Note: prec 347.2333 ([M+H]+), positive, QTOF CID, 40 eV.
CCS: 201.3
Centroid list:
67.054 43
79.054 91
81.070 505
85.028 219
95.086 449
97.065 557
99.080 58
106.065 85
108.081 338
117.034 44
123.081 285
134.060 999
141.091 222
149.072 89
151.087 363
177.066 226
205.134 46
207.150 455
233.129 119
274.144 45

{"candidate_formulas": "C20H30N2O3 (+1.1 ppm), C17H31FN2O4 (-2.2 ppm), C13H27FN8O2 (+5.6 ppm); 18 CHNOPSFCl formulas within 10 ppm", "formula": "C20H30N2O3", "fragments": "207.150 C12H19N2O+, 151.087 C8H11N2O+, 134.060 C8H8NO+, 123.081 C8H11O+, 108.081 C7H10N+, 97.065 C6H9O+, 95.086 C7H11+, 81.070 C6H9+", "groups": "amide, benzene ring", "name": "N-(butan-2-yl)-3-methyl-4-[3-(oxan-2-yl)propanamido]benzamide", "smiles": "CCC(C)NC(=O)c1ccc(NC(=O)CCC2CCCCO2)c(C)c1"}
